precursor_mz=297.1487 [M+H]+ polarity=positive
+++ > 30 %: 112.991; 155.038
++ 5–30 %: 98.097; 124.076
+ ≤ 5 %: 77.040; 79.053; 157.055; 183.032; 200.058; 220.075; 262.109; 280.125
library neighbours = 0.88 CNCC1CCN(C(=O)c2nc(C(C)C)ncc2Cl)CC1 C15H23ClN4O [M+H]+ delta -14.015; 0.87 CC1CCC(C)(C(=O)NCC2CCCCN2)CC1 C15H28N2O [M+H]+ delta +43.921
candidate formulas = C14H21ClN4O (+3.5 ppm), C13H21N4O2P (+4.1 ppm), C9H18F6N4 (-7.2 ppm); 29 CHNOPSFCl formulas within 10 ppm
formula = C14H21ClN4O
fragments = 280.125 C14H19ClN3O+; 200.058 C8H11ClN3O+; 157.055 C7H10ClN2+; 155.038 C7H8ClN2+; 124.076 C7H10NO+; 112.991 C4H2ClN2+; 98.097 C6H12N+; 79.053 C6H7+
smiles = CC(C)c1ncc(Cl)c(C(=O)N2CCC(CN)CC2)n1
instrument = Bruker timsTOF Pro 2
collision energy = 40 eV
ccs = 165.3
